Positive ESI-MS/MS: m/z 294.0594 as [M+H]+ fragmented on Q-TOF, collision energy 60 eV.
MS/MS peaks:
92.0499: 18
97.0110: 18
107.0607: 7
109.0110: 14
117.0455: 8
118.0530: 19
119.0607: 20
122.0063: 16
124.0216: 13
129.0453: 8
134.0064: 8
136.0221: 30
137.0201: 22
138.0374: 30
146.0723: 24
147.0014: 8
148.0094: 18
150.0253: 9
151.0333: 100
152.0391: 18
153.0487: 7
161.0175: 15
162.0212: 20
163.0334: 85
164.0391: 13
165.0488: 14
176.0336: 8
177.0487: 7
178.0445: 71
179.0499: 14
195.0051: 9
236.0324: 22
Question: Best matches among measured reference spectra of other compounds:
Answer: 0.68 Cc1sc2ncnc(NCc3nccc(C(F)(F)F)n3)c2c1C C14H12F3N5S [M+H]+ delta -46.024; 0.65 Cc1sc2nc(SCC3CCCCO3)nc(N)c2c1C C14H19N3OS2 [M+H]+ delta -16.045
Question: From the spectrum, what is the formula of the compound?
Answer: C10H11N7S2
Question: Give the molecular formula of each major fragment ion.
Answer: 178.0445 C8H8N3S+; 163.0334 C8H7N2S+; 148.0094 C7H4N2S+
Question: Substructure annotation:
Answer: thioether; thiophene; pyrimidine
Question: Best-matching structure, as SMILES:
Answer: Cc1sc2nc(SCc3nnn[nH]3)nc(N)c2c1C
